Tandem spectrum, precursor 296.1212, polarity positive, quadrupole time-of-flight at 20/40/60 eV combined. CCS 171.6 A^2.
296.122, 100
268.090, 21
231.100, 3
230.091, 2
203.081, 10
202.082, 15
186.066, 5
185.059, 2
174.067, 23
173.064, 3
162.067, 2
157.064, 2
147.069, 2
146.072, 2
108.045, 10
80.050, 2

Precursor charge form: [M+H]+
Exact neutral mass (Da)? 295.1132
Candidate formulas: C16H19ClFNO (0.0 ppm), C14H15F2N3O2 (+2.3 ppm), C17H14FN3O (+6.2 ppm), C13H17N3O5 (-9.8 ppm); 28 CHNOPSFCl formulas within 10 ppm
Formula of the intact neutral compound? C14H15F2N3O2
MS2 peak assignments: 268.090 C12H12F2N3O2+, 174.067 C9H8N3O+, 108.045 C6H6NO+
What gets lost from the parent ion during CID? C2H4 (ethylene) to 268.090
Functional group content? aniline nitrogen; benzene ring
2D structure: CCn1ccnc(Nc2ccc(OCC(F)F)cc2)c1=O
